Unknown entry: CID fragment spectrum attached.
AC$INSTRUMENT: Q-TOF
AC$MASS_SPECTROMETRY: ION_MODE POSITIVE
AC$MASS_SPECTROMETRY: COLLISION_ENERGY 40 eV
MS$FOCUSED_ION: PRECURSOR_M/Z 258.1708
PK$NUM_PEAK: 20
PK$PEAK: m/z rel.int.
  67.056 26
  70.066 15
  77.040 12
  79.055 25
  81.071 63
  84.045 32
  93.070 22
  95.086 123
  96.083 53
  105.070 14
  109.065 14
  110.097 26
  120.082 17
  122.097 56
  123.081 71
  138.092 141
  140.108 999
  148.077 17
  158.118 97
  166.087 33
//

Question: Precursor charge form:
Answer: [M+H]+
Question: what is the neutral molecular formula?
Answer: C13H23NO4
Question: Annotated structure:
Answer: COC(C)CC(=O)N1CCCCC1CCC(=O)O
